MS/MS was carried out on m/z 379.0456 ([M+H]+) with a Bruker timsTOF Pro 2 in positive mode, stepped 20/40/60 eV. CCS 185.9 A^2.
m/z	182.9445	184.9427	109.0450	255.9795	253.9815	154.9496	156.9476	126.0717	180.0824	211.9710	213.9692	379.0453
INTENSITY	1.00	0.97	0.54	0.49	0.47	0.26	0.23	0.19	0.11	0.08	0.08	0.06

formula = C17H16BrFN2O2
fragments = 253.9815 C10H9BrNO2+; 211.9710 C8H7BrNO+; 182.9445 C7H4BrO+; 180.0824 C10H11FNO+; 154.9496 C6H4Br+; 126.0717 C7H9FN+; 109.0450 C7H6F+
smiles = O=C(CCNC(=O)c1ccc(Br)cc1)NCc1ccccc1F
name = 3-[(4-bromophenyl)formamido]-N-[(2-fluorophenyl)methyl]propanamide
